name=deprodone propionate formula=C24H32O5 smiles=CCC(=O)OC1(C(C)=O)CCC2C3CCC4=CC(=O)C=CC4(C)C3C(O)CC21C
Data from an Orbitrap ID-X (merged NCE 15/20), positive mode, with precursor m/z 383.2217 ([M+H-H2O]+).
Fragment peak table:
m/e	99.080	107.085	135.080	147.080	149.096	163.075	163.111	171.080	173.096	201.127	221.096	223.112	265.158	266.166	267.174	285.185	291.174	309.185	383.221
Intensity	21	19	37	44	16	11	9	47	26	15	10	10	36	39	54	10	36	100	35
